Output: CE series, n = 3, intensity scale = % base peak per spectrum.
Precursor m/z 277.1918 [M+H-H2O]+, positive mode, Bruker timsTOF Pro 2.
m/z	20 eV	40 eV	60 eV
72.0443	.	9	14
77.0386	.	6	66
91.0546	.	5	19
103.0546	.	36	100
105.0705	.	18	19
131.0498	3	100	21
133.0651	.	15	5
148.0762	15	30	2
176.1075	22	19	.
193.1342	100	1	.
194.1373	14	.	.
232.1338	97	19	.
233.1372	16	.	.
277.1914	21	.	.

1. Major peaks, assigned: 232.1338 C14H18NO2+, 193.1342 C11H17N2O+, 176.1075 C11H14NO+, 148.0762 C9H10NO+, 133.0651 C9H9O+, 91.0546 C7H7+, 77.0386 C6H5+, 72.0443 C3H6NO+
2. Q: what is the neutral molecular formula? C16H26N2O3
3. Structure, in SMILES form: COC1CCCCN(CC(=O)N2CCC(C)=C(C)C2)C1=O
